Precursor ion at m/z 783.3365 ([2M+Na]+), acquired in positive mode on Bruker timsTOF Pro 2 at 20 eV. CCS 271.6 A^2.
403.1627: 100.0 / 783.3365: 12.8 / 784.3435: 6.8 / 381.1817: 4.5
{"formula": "C22H24N2O4", "rdbe": "12"}
